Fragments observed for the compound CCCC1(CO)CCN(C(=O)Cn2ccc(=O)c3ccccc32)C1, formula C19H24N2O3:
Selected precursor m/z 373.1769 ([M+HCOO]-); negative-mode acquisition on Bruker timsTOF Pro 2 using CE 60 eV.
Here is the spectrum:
- 30-100%: 158.0625 / 184.0402 / 144.0467
- 5-30%: 131.0506 / 130.0652
Collision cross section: 190.0
